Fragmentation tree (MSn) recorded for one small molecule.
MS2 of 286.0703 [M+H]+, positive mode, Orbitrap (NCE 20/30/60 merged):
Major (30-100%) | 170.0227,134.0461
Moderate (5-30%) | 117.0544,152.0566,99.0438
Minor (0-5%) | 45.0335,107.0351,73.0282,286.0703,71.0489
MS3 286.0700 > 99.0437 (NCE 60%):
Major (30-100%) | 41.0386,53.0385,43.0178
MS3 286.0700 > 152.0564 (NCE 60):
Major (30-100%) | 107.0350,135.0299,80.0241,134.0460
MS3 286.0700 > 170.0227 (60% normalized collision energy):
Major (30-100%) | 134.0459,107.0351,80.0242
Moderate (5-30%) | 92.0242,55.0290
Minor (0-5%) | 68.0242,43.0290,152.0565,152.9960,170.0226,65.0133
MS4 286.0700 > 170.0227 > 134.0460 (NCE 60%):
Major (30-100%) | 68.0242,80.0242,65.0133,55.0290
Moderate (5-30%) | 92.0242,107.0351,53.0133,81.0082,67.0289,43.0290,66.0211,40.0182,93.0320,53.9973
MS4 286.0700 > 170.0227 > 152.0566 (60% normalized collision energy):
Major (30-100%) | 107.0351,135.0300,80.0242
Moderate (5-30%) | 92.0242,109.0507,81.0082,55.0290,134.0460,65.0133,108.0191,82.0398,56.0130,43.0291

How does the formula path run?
C10H13ClN5O3+ -(C5H6ClN5O)-> C5H7O2+
C10H13ClN5O3+ -(C5H8O3)-> C5H5ClN5+ -(ClH)-> C5H4N5+
Top-ranked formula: C10H12ClN5O3. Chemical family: Purine 2-deoxyribonucleosides. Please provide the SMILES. Nc1nc(Cl)nc2c1ncn2C1CC(O)C(CO)O1. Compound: Cladribine.
